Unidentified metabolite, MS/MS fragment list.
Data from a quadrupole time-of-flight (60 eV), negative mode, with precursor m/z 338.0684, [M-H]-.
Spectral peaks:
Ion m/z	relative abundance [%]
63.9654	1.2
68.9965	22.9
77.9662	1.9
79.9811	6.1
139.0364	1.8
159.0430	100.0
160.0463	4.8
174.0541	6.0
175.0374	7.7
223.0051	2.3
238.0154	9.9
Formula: C13H16F3NO4S
Smiles: CC(C)C(NS(=O)(=O)c1ccc(CC(F)(F)F)cc1)C(=O)O
Name: (2R)-3-methyl-2-[4-(2,2,2-trifluoroethyl)benzenesulfonamido]butanoic acid
